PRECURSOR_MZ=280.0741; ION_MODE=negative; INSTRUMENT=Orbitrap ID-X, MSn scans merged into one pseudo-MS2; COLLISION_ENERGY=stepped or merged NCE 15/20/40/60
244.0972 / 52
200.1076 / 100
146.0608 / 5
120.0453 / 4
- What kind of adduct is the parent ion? [M+Cl]-
- Neutral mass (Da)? 245.1052
- What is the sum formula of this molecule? C14H15NO3
- Annotated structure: C1=CCCC(NC(=O)c2cccc(C(=O)O)c2)C1
